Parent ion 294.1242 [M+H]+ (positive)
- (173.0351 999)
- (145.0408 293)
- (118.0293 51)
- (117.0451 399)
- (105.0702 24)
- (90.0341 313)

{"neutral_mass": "293.1164", "candidate_formulas": "C9H17ClFN7O (+0.7 ppm), C17H15N3O2 (+1.7 ppm), C6H18ClF2N7O2 (-3.2 ppm); 27 CHNOPSFCl formulas within 10 ppm", "formula": "C17H15N3O2", "precursor_ion": "C17H16N3O2+", "name": "N-(3,5-dimethylphenyl)-3-(1,2,4-oxadiazol-3-yl)benzamide", "smiles": "Cc1cc(C)cc(NC(=O)c2cccc(-c3ncon3)c2)c1", "instrument": "Bruker timsTOF Pro 2", "collision_energy": "40 eV", "ccs": "175.0"}
